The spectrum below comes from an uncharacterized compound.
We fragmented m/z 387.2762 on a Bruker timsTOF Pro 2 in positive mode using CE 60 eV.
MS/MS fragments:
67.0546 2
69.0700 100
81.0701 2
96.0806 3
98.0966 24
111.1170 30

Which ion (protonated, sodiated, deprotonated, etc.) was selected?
[M+H]+
Q: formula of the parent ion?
C22H35N4O2+
The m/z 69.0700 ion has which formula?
C5H9+
Assign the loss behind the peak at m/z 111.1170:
C14H20N4O2
Top-ranked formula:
C22H34N4O2
Identify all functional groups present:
amide, pyrimidine
Any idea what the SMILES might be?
CC(=O)N(Cc1cncnc1)C1CCCN(C(=O)C(C)(C)C2CCCC2)CC1
